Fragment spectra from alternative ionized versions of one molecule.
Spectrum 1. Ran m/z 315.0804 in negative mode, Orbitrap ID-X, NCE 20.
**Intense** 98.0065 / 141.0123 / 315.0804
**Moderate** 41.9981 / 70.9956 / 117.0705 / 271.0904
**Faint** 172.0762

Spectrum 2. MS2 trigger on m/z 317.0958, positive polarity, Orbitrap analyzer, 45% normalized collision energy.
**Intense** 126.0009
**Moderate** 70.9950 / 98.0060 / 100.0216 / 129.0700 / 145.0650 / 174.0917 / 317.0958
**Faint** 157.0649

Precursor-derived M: 316.0877 from 315.0804 as [M-H]-; 316.0885 from 317.0958 as [M+H]+.
- Candidate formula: C16H16N2O3S
- Which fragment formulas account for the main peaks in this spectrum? from the [M+H]+ precursor, 145.0650 C10H9O+; 129.0700 C10H9+; 126.0009 C5H4NOS+; 100.0216 C4H6NS+; 98.0060 C4H4NS+
- Output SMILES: Cc1ncsc1C(=O)N1CC(C(=O)O)C(c2ccccc2)C1
